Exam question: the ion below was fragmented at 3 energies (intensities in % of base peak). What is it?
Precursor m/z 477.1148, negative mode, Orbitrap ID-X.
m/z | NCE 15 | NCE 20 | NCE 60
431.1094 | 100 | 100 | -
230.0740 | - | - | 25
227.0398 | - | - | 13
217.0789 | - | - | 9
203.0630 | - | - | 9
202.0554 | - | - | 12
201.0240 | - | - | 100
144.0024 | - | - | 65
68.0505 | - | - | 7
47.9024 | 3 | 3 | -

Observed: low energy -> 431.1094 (C21H18ClF2N4O2-) base peak; high energy -> 201.0240 (C8H7ClFN2O-) base peak.
Q: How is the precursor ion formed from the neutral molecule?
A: [M+HCOO]-
Q: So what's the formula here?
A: C21H19ClF2N4O2
Q: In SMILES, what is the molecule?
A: c1ccc(F)cc1C1=NC2(CCN(CC(=O)Nc3ccc(F)c(Cl)c3)CC2)NC1=O
